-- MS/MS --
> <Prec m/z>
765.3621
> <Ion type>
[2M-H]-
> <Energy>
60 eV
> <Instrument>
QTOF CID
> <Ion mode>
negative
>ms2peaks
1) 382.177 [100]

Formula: C21H25N3O4
